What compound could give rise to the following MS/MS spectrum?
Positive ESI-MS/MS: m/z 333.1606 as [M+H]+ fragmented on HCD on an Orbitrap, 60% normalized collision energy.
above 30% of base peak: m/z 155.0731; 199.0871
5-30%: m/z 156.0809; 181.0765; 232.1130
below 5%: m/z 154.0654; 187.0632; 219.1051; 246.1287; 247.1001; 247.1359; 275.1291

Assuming [M+H]+, what neutral mass results? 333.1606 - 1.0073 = 332.1533 Da.
Candidates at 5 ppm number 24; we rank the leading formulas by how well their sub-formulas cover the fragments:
C21H20N2O2 +2.5 ppm, 98%
C11H18F2N8O2 +3.7 ppm, 90%
C18H21FN2O3 -0.9 ppm, 85%
C10H25FN4O5S +1.1 ppm, 79%
Formula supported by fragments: C21H20N2O2, +2.5 ppm, RDBE 13.
Reading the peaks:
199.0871 C12H11N2O+, loss of C9H10O
181.0765 C12H9N2+, loss of C9H12O2
156.0809 C11H10N+, loss of C10H11NO2
155.0731 C11H9N+, loss of C10H12NO2
Give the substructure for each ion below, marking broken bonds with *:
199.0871 *NC(=O)c1ccc(-c2ccncc2)cc1
156.0809 *c1ccc(-c2ccncc2)cc1
155.0731 *c1ccc(-c2ccncc2)cc1
Solution: ROCK inhibitor-2 (C21H20N2O2), SMILES CC(NC(=O)c1ccc(-c2ccncc2)cc1)c1cccc(OC)c1.
